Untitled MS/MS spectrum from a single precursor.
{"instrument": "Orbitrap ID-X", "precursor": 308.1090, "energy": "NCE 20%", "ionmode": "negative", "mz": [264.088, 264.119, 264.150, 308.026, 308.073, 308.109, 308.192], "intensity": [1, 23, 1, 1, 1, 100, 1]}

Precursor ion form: [M-H]-
So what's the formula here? C19H16FNO2
Structure, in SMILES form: CCc1c(O)cc(-c2ccc(F)cc2)n(-c2ccccc2)c1=O
